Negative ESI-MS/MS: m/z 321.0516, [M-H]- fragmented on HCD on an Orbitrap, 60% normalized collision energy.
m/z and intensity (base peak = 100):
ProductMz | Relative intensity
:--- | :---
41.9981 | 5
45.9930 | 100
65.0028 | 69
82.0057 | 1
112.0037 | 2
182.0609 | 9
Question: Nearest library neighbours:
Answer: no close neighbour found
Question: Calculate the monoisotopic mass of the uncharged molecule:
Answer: 322.0590
Question: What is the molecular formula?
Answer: C17H10N2O5
Question: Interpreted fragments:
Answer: 182.0609 C12H8NO-; 65.0028 C4HO-; 45.9930 NO2-; 41.9981 CNO-
Question: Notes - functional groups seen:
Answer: amide; nitro; benzene ring; furan
Question: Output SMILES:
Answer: O=C(Nc1ccc2c(c1)oc1ccccc12)c1ccc([N+](=O)[O-])o1
